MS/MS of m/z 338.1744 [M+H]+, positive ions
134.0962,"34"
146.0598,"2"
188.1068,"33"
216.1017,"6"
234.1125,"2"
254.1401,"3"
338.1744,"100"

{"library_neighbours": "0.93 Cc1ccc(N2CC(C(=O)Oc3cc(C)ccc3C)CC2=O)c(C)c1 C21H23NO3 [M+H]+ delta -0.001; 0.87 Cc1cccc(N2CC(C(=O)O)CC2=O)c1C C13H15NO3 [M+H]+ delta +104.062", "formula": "C21H23NO3", "fragments": "216.1017 C13H14NO2+; 188.1068 C12H14NO+; 134.0962 C9H12N+", "smiles": "Cc1ccc(OC(=O)C2CC(=O)N(c3ccc(C)c(C)c3)C2)cc1C", "name": "3,4-dimethylphenyl 1-(3,4-dimethylphenyl)-5-oxo-3-pyrrolidinecarboxylate", "instrument": "Orbitrap ID-X", "collision_energy": "20% (normalized)"}
